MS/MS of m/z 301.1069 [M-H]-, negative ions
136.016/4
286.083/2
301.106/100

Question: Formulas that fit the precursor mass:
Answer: C10H15FN6O4 (+1.0 ppm), C10H23FN2O3S2 (+2.5 ppm), C17H18O5 (-4.1 ppm), C8H20FN4O5P (-4.5 ppm); 22 CHNOPSFCl formulas within 5 ppm
Question: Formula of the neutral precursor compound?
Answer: C17H18O5
Question: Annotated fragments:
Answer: 136.016 C7H4O3-
Question: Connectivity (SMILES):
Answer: COc1cc(OC)cc(C(C)C(=O)c2ccc(O)cc2O)c1
Question: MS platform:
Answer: Orbitrap ID-X
Question: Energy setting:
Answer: NCE 20
